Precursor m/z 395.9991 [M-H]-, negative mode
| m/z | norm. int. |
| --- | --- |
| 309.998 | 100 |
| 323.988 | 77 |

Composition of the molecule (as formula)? C18H12BrN3O3
Note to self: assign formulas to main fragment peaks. 309.998 C15H9BrN3-
Chemical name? BIO-Acetoxime
Report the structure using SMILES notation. CC(=O)ON=C1C(c2c(O)[nH]c3cc(Br)ccc23)=Nc2ccccc21
Instrument: Orbitrap ID-X
Energy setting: NCE 30
